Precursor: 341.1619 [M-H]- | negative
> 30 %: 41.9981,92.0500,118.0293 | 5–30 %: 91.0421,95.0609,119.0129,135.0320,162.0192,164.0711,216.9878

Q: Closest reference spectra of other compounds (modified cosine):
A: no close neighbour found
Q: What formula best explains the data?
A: C18H22N4O3
Q: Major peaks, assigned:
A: 164.0711 C9H10NO2-, 162.0192 C8H4NO3-, 118.0293 C7H4NO-, 92.0500 C6H6N-, 41.9981 CNO-
Q: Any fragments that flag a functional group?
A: 41.9981 = cyanate
Q: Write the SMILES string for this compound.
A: c1(C(=O)OCC)ccc(NC(=O)N2CCC(c3cnn(C)c3)C2)cc1
Q: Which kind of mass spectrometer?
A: Orbitrap ID-X
Q: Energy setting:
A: NCE 60%
